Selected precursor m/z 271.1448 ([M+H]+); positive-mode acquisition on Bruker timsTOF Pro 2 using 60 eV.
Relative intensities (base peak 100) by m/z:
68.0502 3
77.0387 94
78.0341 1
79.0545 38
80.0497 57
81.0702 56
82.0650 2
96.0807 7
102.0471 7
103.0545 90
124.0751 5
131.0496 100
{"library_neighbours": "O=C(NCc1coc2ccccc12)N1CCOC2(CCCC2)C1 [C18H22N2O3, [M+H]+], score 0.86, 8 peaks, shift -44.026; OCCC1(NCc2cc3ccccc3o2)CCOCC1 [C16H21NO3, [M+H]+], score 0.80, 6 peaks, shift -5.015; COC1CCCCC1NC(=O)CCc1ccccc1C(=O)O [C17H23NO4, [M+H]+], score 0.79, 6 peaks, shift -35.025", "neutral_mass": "270.1368", "formula": "C16H18N2O2", "smiles": "O=C(NCc1coc2ccccc12)N1CC2CCC1C2", "name": "N-[(1-benzofuran-3-yl)methyl]-2-azabicyclo[2.2.1]heptane-2-carboxamide"}
